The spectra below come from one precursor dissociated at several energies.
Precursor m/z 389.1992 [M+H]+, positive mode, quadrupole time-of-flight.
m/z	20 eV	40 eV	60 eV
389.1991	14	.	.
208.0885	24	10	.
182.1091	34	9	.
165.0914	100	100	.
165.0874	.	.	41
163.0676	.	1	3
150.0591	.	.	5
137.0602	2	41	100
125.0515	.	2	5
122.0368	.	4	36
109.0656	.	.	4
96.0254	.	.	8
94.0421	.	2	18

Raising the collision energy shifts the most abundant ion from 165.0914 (C10H13O2+) to 137.0602 (C8H9O2+).
List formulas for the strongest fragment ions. 208.0885 C10H11FN3O+; 182.1091 C9H13FN3+; 165.0914 C10H13O2+; 137.0602 C8H9O2+. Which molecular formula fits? C20H25FN4O3. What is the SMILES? CCOc1cc(CNC(=O)NC2CCN(c3ncccc3F)C2)ccc1OC. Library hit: 1-[(3-ethoxy-4-methoxyphenyl)methyl]-3-[1-(3-fluoropyridin-2-yl)pyrrolidin-3-yl]urea.
